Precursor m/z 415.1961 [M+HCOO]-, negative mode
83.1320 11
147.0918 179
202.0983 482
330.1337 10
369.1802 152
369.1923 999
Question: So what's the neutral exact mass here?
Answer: 370.1980
Question: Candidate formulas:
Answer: C18H25F3N4O (-0.4 ppm), C14H31ClN4O5 (-1.1 ppm), C13H23FN10O2 (-2.8 ppm), C18H31ClN4S (+5.7 ppm), C14H32Cl2N6O (-9.6 ppm); 59 CHNOPSFCl formulas within 10 ppm
Question: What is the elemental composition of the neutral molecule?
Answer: C18H25F3N4O
Question: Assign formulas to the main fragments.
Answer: 369.1923 C18H24F3N4O-, 202.0983 C11H12N3O-, 147.0918 C9H11N2-
Question: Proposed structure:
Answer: O=C(NCc1ccnc(N2CCCC2)c1)NC1CCC(C(F)(F)F)CC1
Question: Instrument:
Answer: Bruker timsTOF Pro 2
Question: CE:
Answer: 40 eV
Question: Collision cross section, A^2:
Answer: 198.6
